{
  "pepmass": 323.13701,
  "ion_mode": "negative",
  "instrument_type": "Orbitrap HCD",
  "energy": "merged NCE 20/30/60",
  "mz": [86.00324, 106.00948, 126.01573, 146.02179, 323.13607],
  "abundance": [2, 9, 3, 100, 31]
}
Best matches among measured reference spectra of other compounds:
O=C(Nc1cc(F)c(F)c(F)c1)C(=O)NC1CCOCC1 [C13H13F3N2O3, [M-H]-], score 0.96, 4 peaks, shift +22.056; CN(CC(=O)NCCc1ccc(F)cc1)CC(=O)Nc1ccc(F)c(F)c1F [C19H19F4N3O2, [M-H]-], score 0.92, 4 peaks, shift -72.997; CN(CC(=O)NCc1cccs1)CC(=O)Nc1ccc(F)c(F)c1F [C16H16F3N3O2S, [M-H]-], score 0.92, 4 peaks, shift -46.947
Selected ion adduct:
[M-H]-
Formulas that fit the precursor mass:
C11H21FN4O6 (-0.7 ppm), C17H19F3N2O (-2.0 ppm), C13H25ClN2O5 (-2.8 ppm), C14H20N4O5 (+2.8 ppm), C12H22F2N4O2S (+3.5 ppm); 20 CHNOPSFCl formulas within 5 ppm
Give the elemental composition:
C17H19F3N2O
Candidate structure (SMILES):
O=C(Nc1ccc(F)c(F)c1F)NC12CC3CC(CC(C3)C1)C2
